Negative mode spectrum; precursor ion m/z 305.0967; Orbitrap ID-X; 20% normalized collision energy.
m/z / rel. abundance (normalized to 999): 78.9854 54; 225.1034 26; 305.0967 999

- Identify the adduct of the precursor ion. [M-H]-
- Molecular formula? C15H18N2O3S
- Connectivity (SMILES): CS(=O)(=O)C1CCCN(C(=O)c2ccc3cc[nH]c3c2)C1
